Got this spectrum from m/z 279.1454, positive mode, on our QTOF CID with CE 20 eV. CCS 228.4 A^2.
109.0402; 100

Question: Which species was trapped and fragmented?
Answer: [M+H]+
Question: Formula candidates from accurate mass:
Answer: C13H18N4O3 (+0.8 ppm), C11H20F2N4S (+1.6 ppm), C13H18F4N2 (-8.9 ppm); 13 CHNOPSFCl formulas within 10 ppm
Question: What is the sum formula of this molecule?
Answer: C13H18N4O3
Question: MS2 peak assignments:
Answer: 109.0402 C5H5N2O+
Question: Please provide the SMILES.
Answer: CCCN(C(=O)c1cnn(C)c1)C1CC(=O)N(C)C1=O
